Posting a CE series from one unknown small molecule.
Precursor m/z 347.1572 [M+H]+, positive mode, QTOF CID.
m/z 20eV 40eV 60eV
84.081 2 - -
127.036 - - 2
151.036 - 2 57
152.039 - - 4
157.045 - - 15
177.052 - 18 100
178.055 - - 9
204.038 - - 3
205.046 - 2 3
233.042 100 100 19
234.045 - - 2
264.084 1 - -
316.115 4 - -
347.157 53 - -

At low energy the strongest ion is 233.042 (C13H7F2O2+), but at high energy 177.052 (C11H7F2+) outgrows it.
Fragments	233.042 C13H7F2O2+, 177.052 C11H7F2+, 157.045 C11H6F+
Formula	C19H20F2N2O2
Smiles	CNC1CCN(C(=O)c2ccc(Oc3ccc(F)cc3F)cc2)CC1
